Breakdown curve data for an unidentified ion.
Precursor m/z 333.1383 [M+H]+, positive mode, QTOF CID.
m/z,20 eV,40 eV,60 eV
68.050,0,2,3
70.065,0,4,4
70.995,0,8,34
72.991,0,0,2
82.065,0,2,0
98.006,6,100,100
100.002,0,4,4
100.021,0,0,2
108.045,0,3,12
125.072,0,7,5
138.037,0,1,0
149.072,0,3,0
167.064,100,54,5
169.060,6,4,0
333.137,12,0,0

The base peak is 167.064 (C8H11N2S+) when the collision energy is low and 98.006 (C4H4NS+) when it is high.
Q: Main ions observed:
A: 167.064 C8H11N2S+; 108.045 C6H6NO+; 98.006 C4H4NS+
Q: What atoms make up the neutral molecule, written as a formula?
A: C16H20N4O2S
Q: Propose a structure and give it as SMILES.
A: CC(=O)NCc1cc(OC2CCN(Cc3cscn3)C2)ccn1
